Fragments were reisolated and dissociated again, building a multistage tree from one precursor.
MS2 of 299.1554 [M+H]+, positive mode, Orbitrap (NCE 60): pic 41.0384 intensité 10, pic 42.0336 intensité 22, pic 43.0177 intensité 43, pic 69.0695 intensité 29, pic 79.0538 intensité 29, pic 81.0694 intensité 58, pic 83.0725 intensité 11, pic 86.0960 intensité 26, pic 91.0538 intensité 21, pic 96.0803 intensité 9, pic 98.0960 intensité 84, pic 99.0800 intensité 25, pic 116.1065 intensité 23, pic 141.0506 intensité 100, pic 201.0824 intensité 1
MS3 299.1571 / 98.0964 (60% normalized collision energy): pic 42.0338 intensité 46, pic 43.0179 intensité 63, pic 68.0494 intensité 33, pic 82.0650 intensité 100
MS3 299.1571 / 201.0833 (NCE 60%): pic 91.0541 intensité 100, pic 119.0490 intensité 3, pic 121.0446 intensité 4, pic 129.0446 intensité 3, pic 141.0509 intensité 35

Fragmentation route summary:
C15H21F2N2O2+, minus C9H9F2NO2 gives C6H12N+
C15H21F2N2O2+, minus C6H10O gives C9H11F2N2O+
formula	C15H20F2N2O2
smiles	c1cc(CNC(=O)NC2CCOC2(C)C)ccc1C(F)F
